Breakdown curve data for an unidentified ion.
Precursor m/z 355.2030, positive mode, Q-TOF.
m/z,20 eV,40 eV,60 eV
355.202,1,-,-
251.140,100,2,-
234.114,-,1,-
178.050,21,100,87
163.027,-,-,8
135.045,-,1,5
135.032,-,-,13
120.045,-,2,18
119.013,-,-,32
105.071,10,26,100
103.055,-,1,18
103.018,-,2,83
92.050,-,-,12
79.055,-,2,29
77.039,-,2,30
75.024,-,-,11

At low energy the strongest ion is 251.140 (C13H19N2O3+), but at high energy 105.071 (C8H9+) outgrows it.
Which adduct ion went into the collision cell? [M+H]+. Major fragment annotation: 251.140 C13H19N2O3+; 178.050 C9H8NO3+; 135.032 C7H5NO2+; 120.045 C7H6NO+; 119.013 C7H3O2+; 105.071 C8H9+; 103.055 C8H7+; 103.018 C7H3O+. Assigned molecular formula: C21H26N2O3. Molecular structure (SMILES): CCCCN(C(=O)c1cc(C(N)=O)ccc1OC)C(C)c1ccccc1.
